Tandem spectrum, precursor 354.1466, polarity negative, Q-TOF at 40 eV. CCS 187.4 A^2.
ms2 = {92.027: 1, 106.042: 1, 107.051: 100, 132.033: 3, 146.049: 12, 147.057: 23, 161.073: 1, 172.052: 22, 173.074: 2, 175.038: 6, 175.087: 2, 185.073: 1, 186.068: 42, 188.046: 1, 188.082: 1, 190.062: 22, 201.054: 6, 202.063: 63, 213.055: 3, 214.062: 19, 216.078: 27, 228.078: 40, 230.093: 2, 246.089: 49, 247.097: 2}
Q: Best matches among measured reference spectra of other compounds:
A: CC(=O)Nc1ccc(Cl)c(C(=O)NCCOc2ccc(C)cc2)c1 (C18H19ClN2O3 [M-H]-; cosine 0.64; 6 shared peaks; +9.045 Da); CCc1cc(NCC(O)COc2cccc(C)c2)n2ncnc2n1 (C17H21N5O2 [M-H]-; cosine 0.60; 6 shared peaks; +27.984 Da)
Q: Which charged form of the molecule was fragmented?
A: [M-H]-
Q: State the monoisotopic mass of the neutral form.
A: 355.1532
Q: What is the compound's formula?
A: C19H21N3O4
Q: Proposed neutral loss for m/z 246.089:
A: C7H8O
Q: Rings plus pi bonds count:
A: 11
Q: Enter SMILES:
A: Cc1cccc(OCC(O)CNC(=O)c2ccc3c(c2)[nH]c(=O)n3C)c1
